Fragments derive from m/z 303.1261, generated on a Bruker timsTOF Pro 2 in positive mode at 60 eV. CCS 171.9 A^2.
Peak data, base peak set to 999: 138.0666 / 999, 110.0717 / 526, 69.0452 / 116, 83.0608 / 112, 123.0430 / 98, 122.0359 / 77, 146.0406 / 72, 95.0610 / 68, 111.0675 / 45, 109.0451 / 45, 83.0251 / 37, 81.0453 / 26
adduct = [M+H]+
formula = C15H15FN4O2
smiles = Cc1cc(NC(=O)C(=O)N2CCc3cccc(F)c32)nn1C
name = N-(1,5-dimethyl-1H-pyrazol-3-yl)-2-(7-fluoro-2,3-dihydro-1H-indol-1-yl)-2-oxoacetamide
